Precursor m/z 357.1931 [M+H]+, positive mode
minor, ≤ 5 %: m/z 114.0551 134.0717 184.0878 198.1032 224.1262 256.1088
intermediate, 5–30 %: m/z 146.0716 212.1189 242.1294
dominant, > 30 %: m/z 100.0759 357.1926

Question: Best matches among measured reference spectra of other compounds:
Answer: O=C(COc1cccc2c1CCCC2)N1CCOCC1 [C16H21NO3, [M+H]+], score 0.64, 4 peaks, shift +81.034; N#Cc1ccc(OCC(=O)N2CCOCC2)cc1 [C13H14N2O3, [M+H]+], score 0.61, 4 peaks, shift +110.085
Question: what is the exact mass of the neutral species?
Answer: 356.1848
Question: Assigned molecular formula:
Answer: C19H24N4O3
Question: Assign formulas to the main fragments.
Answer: 242.1294 C14H16N3O+; 212.1189 C13H14N3+; 198.1032 C12H12N3+; 184.0878 C11H10N3+; 146.0716 C8H8N3+; 100.0759 C5H10NO+
Question: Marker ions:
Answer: 100.0759 = methylene-morpholinium
Question: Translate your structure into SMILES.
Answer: Cc1cc(N2CC3COCCC3(C(=O)N3CCOCC3)C2)c(C#N)cn1
Question: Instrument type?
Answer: Bruker timsTOF Pro 2
Question: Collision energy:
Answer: 40 eV
Question: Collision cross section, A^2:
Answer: 189.6
